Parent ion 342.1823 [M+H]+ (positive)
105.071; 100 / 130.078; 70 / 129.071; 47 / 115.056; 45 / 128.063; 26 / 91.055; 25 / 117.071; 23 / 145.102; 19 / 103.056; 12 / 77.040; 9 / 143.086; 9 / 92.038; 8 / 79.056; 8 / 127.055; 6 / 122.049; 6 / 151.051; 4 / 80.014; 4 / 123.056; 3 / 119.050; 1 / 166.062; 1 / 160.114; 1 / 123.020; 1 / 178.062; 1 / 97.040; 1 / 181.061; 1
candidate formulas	C18H28ClNO3 (-2.2 ppm), C19H23N3O3 (+3.2 ppm), C24H23NO (-8.6 ppm); 40 CHNOPSFCl formulas within 10 ppm
formula	C19H23N3O3
precursor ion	C19H24N3O3+
groups	amide; methoxy; benzene ring; pyrrolidine
smiles	COCCn1nc(C(=O)N2CCCC2c2cccc(C)c2)ccc1=O
instrument	Bruker timsTOF Pro 2
collision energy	60 eV
ccs	179.3
